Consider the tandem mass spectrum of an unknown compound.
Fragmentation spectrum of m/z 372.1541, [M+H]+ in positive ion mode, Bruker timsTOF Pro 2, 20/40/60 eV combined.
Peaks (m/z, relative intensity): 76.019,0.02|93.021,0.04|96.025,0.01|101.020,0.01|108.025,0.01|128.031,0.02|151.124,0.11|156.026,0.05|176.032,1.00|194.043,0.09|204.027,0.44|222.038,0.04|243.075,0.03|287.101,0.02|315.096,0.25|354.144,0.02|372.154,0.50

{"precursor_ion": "C17H21F3N3O3+", "formula": "C17H20F3N3O3", "rdbe": "8", "groups": "amide, pyridine, piperidine, trifluoromethyl", "smiles": "C1CC(C(=O)NC2CC2)CN(C(=O)c2ccc(OCC(F)(F)F)cn2)C1"}
